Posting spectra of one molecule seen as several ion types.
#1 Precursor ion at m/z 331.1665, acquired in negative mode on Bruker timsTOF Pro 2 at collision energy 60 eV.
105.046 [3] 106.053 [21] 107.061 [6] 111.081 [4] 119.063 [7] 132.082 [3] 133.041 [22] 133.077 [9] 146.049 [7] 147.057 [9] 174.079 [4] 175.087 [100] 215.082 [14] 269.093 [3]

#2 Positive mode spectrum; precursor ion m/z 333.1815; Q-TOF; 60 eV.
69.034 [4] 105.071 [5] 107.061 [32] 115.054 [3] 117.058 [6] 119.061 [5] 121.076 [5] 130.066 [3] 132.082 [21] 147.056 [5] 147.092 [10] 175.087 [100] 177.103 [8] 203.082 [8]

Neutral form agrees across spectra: 332.1738 from 331.1665 as [M-H]-, 332.1742 from 333.1815 as [M+H]+.
Q: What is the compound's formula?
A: C18H24N2O4
Q: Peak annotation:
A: from the [M+H]+ precursor, 203.082 C11H11N2O2+; 175.087 C10H11N2O+; 147.092 C9H11N2+; 132.082 C9H10N+; 107.061 C6H7N2+
Q: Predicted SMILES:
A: CCC(CC)(CC(=O)Nc1ccc(N2CCCC2=O)cc1)C(=O)O
